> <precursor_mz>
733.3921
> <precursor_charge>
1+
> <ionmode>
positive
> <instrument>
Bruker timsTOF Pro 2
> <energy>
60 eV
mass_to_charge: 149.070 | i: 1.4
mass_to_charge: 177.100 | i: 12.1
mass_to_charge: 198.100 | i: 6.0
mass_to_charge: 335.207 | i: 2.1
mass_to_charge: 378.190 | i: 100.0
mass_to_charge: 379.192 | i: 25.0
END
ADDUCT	[2M+Na]+
NEUTRAL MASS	355.2008
FORMULA	C19H25N5O2
SMILES	Cn1nc(CCNC(=O)N2CC(NC(=O)C3CCC3)C2)c2ccccc21
